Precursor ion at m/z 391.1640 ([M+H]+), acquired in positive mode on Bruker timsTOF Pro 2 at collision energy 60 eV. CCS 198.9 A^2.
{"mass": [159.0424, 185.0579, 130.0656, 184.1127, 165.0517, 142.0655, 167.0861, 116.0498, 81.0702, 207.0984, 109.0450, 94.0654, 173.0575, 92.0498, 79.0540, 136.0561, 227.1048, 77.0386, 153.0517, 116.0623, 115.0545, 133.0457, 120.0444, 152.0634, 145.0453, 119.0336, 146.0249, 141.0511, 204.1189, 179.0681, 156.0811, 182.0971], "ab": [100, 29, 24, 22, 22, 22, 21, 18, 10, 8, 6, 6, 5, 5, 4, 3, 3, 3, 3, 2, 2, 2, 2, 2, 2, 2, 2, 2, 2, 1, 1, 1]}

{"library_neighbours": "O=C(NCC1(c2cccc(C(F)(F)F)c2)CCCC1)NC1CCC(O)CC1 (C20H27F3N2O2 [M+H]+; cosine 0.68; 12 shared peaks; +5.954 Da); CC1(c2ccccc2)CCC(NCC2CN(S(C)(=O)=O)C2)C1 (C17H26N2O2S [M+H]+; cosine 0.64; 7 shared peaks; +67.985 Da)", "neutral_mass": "390.1555", "formula": "C21H21F3N2O2", "precursor_ion": "C21H22F3N2O2+", "diagnostic_ions": "77.0386 = phenyl", "groups": "amide, benzene ring, trifluoromethyl", "smiles": "C(F)(F)(F)c1cccc(C2(C(=O)Nc3cccc(C(N)=O)c3)CCCCC2)c1"}
